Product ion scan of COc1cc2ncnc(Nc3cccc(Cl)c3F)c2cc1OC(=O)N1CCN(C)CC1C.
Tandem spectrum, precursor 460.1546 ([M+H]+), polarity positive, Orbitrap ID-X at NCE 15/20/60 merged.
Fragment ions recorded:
strong: 85.076 [C4H9N2+] 141.102 [C7H13N2O+] 460.155 [C22H24ClFN5O3+]
medium: 70.028 [C3H4NO+] 70.065 [C4H8N+] 71.073 [C4H9N+] 72.080 [C4H10N+] 83.073 [C5H9N+] 96.080 [C6H10N+] 98.096 [C6H12N+] 320.060 [C15H12ClFN3O2+]
weak: 42.034 [C2H4N+]
